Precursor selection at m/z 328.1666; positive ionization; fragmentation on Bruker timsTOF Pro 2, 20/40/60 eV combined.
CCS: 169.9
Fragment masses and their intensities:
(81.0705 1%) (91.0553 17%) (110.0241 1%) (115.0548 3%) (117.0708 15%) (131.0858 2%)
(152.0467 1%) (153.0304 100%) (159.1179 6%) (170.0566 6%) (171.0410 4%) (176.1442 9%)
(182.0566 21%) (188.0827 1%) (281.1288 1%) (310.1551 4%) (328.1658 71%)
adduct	[M+H]+
formula	C18H21N3O3
name	1-methyl-5-[2-(2-phenylethyl)pyrrolidine-1-carbonyl]-1,2,3,4-tetrahydropyrimidine-2,4-dione
smiles	Cn1cc(C(=O)N2CCCC2CCc2ccccc2)c(=O)[nH]c1=O
